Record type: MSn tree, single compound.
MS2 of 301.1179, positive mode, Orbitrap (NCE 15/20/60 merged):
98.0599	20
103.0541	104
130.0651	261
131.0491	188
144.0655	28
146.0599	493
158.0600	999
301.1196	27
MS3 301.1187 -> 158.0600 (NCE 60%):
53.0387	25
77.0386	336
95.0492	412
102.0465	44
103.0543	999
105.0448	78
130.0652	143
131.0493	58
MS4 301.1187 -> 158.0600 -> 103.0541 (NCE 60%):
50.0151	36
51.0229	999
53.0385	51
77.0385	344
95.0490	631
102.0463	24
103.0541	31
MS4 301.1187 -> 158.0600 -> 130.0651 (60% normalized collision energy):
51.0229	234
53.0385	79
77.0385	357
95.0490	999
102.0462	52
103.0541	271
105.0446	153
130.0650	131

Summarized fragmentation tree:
C16H17N2O4+ -(C6H9NO3)-> C10H8NO+ -(C2HNO)-> C8H7+
C16H17N2O4+ -(C6H9NO3)-> C10H8NO+ -(CO)-> C9H8N+
1. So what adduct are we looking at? [M+H]+
2. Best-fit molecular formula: C16H16N2O4
3. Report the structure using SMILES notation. O=C(O)C1CCC1C(=O)NCc1c[nH]c(=O)c2ccccc12
